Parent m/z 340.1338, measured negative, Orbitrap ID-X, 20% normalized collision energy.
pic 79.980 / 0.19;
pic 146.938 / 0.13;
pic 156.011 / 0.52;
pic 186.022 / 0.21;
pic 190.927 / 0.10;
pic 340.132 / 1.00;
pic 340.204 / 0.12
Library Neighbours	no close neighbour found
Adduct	[M-H]-
Formula	C15H23N3O4S
Precursor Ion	C15H22N3O4S-
Smiles	CCN1CCCC1CNC(=O)c1cc(S(N)(=O)=O)ccc1OC
Name	Levosulpiride
